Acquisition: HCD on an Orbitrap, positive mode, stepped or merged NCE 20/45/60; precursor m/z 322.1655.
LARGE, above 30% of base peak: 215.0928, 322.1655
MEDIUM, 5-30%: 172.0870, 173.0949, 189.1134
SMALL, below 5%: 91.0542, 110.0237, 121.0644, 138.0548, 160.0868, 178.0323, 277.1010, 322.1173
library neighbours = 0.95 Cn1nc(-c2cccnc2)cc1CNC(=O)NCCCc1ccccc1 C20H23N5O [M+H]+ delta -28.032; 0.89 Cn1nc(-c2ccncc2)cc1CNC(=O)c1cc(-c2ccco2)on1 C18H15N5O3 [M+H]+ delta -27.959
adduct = [M+H]+
neutral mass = 321.1590
formula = C18H19N5O
smiles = Cc1ccccc1NC(=O)NCc1cc(-c2ccncc2)nn1C
